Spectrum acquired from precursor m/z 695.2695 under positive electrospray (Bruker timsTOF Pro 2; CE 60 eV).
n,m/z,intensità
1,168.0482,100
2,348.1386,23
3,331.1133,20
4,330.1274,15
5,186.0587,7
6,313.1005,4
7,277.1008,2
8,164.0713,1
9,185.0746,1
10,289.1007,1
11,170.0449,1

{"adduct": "[2M+H]+", "formula": "C17H21N3O3S", "smiles": "CC(C)(C)c1nc(C(=O)Nc2ccc(OCCC(N)=O)cc2)cs1"}
